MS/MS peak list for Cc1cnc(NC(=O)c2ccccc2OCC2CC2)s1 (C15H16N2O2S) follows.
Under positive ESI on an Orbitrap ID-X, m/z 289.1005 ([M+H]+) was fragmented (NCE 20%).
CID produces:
strong (>30%): 141.012 [C5H5N2OS+] 169.080
medium (5-30%): 55.054 [C4H7+] 115.033 [C4H7N2S+] 121.028 [C7H5O2+] 133.029 [C8H5O2+] 147.081 [C10H11O+] 175.076 [C11H11O2+] 235.054 [C11H11N2O2S+] 289.101 [C15H17N2O2S+]
weak (<5%): 217.043 [C11H9N2OS+] 247.054 [C12H11N2O2S+]
